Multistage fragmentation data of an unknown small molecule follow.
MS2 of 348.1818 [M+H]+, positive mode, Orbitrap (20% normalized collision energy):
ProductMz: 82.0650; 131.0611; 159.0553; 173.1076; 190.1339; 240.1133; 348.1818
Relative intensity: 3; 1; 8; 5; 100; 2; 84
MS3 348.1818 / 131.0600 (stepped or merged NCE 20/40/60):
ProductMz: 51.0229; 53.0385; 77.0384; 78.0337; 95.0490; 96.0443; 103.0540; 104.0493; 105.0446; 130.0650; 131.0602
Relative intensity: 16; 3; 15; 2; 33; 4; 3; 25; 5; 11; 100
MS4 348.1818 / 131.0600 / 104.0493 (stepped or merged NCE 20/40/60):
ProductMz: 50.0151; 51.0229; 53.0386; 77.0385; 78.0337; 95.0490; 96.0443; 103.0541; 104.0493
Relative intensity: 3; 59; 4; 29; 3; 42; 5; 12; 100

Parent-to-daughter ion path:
C20H22N5O+, minus C12H15N3O gives C8H7N2+, minus CHN gives C7H6N+
Which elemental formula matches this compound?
C20H21N5O
In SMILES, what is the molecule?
O=C(Cc1[nH]nc2ccccc12)N1Cc2ncccc2N2CCCC2C1
